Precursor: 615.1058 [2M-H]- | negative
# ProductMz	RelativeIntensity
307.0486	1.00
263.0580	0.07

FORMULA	C14H13ClN2O4
INSTRUMENT	Bruker timsTOF Pro 2
COLLISION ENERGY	20 eV
CCS	255.8
